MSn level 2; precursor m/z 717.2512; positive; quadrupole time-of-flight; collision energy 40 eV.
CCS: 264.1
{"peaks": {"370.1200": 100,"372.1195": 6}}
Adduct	[2M+Na]+
Neutral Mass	347.1304
Formula	C17H21N3O3S
